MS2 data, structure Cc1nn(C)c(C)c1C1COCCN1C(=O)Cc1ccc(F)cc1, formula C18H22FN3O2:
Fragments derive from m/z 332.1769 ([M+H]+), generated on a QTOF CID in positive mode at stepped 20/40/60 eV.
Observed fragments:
82.0652 [3](C5H8N+)  83.0292 [3]  86.0602 [61](C4H8NO+)  109.0451 [61](C7H6F+)  111.0920 [14](C6H11N2+)  123.0920 [5](C7H11N2+)  124.0991 [4](C7H12N2+)  137.1077 [3](C8H13N2+)  153.1025 [24](C8H13N2O+)  180.0824 [12](C10H11FNO+)  222.0929 [11](C12H13FNO2+)  332.1776 [100](C18H23FN3O2+)
Ion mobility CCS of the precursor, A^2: 174.7
